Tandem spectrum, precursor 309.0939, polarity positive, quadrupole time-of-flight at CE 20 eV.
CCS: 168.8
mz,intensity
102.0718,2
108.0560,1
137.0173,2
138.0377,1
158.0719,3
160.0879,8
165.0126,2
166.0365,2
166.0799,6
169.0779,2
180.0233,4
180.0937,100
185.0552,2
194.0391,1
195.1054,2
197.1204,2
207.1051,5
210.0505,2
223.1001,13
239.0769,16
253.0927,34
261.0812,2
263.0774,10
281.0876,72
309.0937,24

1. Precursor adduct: [M+H]+
2. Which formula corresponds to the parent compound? C12H13FN6OS
3. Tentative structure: O=C(NCC1CC(F)CN1c1cccnn1)c1cnns1
